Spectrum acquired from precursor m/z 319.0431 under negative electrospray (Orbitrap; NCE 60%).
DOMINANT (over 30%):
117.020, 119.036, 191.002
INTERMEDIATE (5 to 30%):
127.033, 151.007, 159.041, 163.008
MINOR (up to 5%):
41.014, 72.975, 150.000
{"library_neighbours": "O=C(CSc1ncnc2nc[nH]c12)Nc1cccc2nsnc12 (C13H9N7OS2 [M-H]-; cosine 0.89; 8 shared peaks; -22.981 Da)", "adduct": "[M-H]-", "formula": "C12H12N6OS2", "fragments": "191.002 C7H3N4OS-, 163.008 C6H3N4S-, 151.007 C5H3N4S-, 119.036 C5H3N4-, 117.020 C5HN4-", "rdbe": "10", "smiles": "Cc1nc(NC(=O)CSc2ncnc3nc[nH]c23)sc1C"}
